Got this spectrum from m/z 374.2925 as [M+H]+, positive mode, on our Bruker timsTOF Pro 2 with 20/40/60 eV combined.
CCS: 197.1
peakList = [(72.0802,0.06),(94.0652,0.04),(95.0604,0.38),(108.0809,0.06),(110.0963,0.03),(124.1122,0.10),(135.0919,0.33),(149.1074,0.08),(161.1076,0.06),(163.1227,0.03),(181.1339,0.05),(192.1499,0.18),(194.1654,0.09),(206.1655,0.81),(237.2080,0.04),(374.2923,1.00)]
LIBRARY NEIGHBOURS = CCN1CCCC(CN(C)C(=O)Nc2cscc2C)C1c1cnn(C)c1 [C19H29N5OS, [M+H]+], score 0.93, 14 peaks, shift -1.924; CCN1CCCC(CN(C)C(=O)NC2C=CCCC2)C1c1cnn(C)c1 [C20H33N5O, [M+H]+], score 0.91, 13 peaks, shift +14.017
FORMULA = C21H35N5O
FRAGMENTS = 206.1655 C12H20N3+; 135.0919 C8H11N2+; 95.0604 C5H7N2+
SMILES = CCN1CCCC(CN(C)C(=O)NCCC2=CCCC2)C1c1cnn(C)c1
